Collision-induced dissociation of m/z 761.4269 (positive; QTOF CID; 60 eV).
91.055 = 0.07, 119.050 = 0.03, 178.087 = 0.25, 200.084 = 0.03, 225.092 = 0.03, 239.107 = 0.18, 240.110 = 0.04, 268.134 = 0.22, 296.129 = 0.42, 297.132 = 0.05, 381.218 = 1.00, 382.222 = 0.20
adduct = [2M+H]+
formula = C23H28N2O3
fragments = 381.218 C23H29N2O3+; 296.129 C18H18NO3+; 268.134 C17H18NO2+; 178.087 C10H12NO2+; 91.055 C7H7+
diagnostic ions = 91.055 = benzyl/tropylium
smiles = CN(Cc1ccc2c(c1)OCCO2)C(=O)c1ccc(CN2CCCCC2)cc1
name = N-[(2,3-dihydro-1,4-benzodioxin-6-yl)methyl]-N-methyl-4-[(piperidin-1-yl)methyl]benzamide
